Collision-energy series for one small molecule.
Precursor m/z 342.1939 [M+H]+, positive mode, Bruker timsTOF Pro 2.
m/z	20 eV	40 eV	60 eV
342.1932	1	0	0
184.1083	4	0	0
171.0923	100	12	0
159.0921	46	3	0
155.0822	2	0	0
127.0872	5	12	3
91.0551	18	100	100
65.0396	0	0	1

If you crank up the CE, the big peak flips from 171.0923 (C11H11N2+) to 91.0551 (C7H7+).
fragments: 171.0923 C11H11N2+, 159.0921 C10H11N2+, 127.0872 C6H11N2O+, 91.0551 C7H7+
formula: C18H23N5O2
smiles: CC1CN(C(=O)NCc2ccc(Cn3ccnc3)cc2)CC(=O)N1C
